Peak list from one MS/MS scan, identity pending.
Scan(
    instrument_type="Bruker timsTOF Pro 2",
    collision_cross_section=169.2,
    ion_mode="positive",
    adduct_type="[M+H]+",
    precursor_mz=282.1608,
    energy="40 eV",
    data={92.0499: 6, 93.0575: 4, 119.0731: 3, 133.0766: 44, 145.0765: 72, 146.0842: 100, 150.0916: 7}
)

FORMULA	C17H19N3O
GROUPS	alcohol; aniline nitrogen; benzene ring; pyridine; imidazole
NAME	2-{4-[({7-methylimidazo[1,2-a]pyridin-3-yl}methyl)amino]phenyl}ethan-1-ol
SMILES	c1cc(NCc2cnc3cc(C)ccn23)ccc1CCO
